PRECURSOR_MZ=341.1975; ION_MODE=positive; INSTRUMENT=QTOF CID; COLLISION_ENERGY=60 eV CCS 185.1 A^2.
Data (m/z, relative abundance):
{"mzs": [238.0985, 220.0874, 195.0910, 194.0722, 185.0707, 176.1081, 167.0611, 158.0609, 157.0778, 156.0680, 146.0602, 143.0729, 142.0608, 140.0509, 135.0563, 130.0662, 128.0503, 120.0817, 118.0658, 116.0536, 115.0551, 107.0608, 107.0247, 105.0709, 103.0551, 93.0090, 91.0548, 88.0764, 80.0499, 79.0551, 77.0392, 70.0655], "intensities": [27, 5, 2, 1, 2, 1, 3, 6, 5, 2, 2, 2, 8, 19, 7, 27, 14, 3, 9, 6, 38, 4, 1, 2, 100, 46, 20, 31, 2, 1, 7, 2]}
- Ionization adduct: [M+H]+
- Precursor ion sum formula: C19H25N4O2+
- Which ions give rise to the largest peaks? 238.0985 C14H12N3O+, 130.0662 C9H8N+, 128.0503 C9H6N+, 115.0551 C9H7+, 103.0551 C8H7+, 93.0090 C4HN2O+, 91.0548 C7H7+, 88.0764 C4H10NO+
- Give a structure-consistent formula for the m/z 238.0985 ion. C14H12N3O+
- Is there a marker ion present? 91.0548 = benzyl/tropylium; 77.0392 = phenyl
- Which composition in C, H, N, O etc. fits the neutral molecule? C19H24N4O2
- Moieties: tertiary amine, aniline nitrogen, nitrile, benzene ring, morpholine
- Output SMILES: CC(C)c1nc(C#N)c(NCC(c2ccccc2)N2CCOCC2)o1
